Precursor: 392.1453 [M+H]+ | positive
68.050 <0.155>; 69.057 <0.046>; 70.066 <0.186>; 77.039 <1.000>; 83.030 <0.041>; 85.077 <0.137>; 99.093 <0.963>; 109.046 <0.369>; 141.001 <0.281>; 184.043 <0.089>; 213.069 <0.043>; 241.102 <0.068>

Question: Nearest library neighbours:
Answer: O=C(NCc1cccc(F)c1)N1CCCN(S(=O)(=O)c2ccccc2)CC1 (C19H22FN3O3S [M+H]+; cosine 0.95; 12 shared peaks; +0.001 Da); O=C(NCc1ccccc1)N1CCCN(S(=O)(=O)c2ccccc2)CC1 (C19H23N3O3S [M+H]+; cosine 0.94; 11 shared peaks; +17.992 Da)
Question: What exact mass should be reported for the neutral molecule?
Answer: 391.1366
Question: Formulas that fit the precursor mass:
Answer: C19H22FN3O3S (+3.7 ppm), C13H31Cl2N5S2 (-4.5 ppm), C14H31ClNO5PS (+8.0 ppm), C17H22ClN7S (+8.8 ppm), C14H31FNO4PS2 (-9.2 ppm); 121 CHNOPSFCl formulas within 10 ppm
Question: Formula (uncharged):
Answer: C19H22FN3O3S
Question: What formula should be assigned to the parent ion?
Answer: C19H23FN3O3S+
Question: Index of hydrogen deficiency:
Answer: 10
Question: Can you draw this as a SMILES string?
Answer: O=C(NCc1ccccc1F)N1CCCN(S(=O)(=O)c2ccccc2)CC1
Question: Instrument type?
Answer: Bruker timsTOF Pro 2
Question: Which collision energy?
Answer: 60 eV
Question: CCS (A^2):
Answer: 183.8
